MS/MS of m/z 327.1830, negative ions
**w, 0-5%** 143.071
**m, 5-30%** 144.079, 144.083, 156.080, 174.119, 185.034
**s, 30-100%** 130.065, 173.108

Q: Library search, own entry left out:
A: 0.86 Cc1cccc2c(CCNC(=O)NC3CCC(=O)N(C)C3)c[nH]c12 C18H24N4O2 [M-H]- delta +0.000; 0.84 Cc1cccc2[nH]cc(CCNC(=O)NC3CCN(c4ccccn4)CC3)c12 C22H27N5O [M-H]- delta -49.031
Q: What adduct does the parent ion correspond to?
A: [M-H]-
Q: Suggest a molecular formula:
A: C18H24N4O2
Q: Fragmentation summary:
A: 174.119 C11H14N2-, 173.108 C11H13N2-, 144.083 C10H10N-, 144.079 C5H10N3O2-, 130.065 C9H8N-
Q: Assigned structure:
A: CC(=O)N1CCC(NC(=O)NCCc2c[nH]c3cc(C)ccc23)C1
Q: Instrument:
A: Bruker timsTOF Pro 2
Q: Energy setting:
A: 60 eV
Q: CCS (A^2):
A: 175.0
